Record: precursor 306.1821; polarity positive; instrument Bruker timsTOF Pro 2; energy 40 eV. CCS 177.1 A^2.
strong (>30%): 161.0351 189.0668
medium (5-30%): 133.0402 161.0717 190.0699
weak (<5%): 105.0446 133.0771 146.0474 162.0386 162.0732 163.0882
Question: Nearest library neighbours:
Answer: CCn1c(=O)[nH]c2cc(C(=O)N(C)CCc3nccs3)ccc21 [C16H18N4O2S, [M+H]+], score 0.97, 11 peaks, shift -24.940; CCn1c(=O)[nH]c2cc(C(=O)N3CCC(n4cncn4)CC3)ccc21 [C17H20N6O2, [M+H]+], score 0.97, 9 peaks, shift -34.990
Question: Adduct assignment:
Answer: [M+H]+
Question: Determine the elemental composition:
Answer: C16H23N3O3
Question: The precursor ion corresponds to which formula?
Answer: C16H24N3O3+
Question: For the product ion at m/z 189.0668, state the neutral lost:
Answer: C6H15NO
Question: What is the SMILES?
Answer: CCC(O)CN(CC)C(=O)c1ccc2c(c1)[nH]c(=O)n2CC
Question: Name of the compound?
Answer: N,1-diethyl-N-(2-hydroxybutyl)-2-oxo-2,3-dihydro-1H-1,3-benzodiazole-5-carboxamide
